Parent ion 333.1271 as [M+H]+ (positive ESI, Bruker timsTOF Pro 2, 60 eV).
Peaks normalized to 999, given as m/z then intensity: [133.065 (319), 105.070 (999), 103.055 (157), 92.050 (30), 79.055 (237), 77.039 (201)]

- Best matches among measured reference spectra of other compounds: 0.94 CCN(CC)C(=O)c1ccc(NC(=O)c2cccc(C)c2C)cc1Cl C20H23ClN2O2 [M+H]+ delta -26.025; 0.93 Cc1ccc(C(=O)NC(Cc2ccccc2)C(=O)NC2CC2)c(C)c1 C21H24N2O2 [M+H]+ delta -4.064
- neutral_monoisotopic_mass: 332.1195
- What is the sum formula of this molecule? C17H20N2O3S
- Which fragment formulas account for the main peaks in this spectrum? 133.065 C9H9O+; 105.070 C8H9+; 103.055 C8H7+; 79.055 C6H7+; 77.039 C6H5+
- Which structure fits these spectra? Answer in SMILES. Cc1cc(C)cc(C(=O)Nc2ccc(CNS(C)(=O)=O)cc2)c1
- State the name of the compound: N-[4-(methanesulfonamidomethyl)phenyl]-3,5-dimethylbenzamide
